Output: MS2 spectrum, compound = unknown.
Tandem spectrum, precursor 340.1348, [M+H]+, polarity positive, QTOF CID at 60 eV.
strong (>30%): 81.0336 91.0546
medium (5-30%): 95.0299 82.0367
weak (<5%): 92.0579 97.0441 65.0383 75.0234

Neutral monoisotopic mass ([M+H]+): 340.1348 - 1.0073 = 339.1275 Da
Of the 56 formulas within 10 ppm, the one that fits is C20H18FNO3 (+1.3 ppm, RDBE 12).
Annotated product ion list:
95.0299 C6H4F+, loss of C14H15NO3
91.0546 C7H7+, loss of C13H12FNO3; benzyl/tropylium
81.0336 C5H5O+, loss of C15H14FNO2
Identified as O=C(COc1ccc(F)cc1)N(Cc1ccccc1)Cc1ccco1 (molecular formula C20H18FNO3).
